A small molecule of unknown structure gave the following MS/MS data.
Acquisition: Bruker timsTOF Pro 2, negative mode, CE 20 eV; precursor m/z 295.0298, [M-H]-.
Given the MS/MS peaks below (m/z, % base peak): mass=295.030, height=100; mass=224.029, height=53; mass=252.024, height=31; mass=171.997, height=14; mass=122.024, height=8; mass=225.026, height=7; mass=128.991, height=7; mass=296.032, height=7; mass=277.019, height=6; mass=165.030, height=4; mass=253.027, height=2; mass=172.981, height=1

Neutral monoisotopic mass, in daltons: 296.0364. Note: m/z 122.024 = C6H4NO2-. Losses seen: H2O (water) to 277.019, CHNO (isocyanic acid) to 252.024. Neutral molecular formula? C13H10ClFN2O3. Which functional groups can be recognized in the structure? amide; benzene ring; furan; aryl fluoride; aryl chloride. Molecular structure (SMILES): NC(=O)c1ccc(CNC(=O)c2ccc(Cl)c(F)c2)o1.
